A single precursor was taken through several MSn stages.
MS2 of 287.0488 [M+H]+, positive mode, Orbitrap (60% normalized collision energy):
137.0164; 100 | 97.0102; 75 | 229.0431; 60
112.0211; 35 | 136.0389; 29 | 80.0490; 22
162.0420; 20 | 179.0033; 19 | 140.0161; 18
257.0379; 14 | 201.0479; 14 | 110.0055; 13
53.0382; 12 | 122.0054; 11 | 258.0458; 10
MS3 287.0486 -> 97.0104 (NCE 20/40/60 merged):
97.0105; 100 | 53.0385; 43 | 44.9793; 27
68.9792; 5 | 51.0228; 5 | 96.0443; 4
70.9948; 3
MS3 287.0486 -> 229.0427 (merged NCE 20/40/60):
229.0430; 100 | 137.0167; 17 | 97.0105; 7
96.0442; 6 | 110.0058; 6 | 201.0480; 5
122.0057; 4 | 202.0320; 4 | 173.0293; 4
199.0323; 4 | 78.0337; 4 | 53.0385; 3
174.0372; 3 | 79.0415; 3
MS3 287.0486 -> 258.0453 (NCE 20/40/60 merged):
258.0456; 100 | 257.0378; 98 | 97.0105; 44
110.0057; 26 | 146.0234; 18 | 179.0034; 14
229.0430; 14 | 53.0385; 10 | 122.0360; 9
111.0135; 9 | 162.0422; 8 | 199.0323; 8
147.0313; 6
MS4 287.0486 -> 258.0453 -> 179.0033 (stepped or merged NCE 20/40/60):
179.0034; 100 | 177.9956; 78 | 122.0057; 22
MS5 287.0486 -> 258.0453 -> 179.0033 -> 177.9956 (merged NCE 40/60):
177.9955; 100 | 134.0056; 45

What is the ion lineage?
C14H11N2O3S+ -(C2H2O2)-> C12H9N2OS+
C14H11N2O3S+ -(CHO)-> C13H10N2O2S+
1. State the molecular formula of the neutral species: C14H10N2O3S
2. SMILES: c1cc(-c2csc(Nc3ccc4c(c3)OCO4)n2)co1
